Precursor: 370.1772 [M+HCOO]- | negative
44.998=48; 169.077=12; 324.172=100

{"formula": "C19H23N3O2", "smiles": "Cc1nc(-c2ccccc2)ncc1C(=O)NC1CCC(CO)CC1", "instrument": "Orbitrap ID-X", "collision_energy": "NCE 20"}
